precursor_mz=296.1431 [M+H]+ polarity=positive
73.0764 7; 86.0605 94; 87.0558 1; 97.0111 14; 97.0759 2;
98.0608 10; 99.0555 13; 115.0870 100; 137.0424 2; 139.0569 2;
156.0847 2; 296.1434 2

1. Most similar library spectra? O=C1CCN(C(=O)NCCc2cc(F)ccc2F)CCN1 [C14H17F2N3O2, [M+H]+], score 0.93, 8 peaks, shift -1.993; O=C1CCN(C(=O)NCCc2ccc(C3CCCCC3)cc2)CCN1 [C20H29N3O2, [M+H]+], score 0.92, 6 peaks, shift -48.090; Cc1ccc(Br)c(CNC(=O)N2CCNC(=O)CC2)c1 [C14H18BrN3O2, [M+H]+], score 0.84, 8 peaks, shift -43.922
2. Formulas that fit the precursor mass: C14H21N3O2S (+1.3 ppm), C11H19F6NO (-4.3 ppm), C19H18FNO (-4.8 ppm), C13H26ClNO2S (-4.9 ppm), C12H20F3N3S (+9.6 ppm); 23 CHNOPSFCl formulas within 10 ppm
3. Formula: C14H21N3O2S
4. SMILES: CC(CNC(=O)N1CCNC(=O)CC1)Cc1cccs1
5. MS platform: Bruker timsTOF Pro 2
6. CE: 20/40/60 eV combined
7. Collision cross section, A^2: 162.1
